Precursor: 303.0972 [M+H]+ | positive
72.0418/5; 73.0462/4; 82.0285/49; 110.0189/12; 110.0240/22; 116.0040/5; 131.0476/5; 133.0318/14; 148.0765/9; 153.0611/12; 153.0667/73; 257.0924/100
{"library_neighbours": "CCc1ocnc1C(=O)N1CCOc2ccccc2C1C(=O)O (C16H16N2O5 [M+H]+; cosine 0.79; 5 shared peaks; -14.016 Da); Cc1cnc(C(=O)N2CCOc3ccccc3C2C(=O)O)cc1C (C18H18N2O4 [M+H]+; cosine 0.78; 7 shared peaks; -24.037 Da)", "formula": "C15H14N2O5", "groups": "carboxylic acid, amide, benzene ring", "smiles": "c1(C)cc(C(=O)N2CCOc3ccccc3C2C(=O)O)on1", "name": "4-(3-methyl-1,2-oxazole-5-carbonyl)-2,3,4,5-tetrahydro-1,4-benzoxazepine-5-carboxylic acid", "instrument": "Bruker timsTOF Pro 2", "collision_energy": "stepped 20/40/60 eV", "ccs": "164.2"}
